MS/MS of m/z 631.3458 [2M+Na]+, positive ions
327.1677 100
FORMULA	C17H24N2O3
FRAGMENTS	327.1677 C17H24N2NaO3+
INSTRUMENT	Bruker timsTOF Pro 2
COLLISION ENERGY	20/40/60 eV combined
CCS	255.1
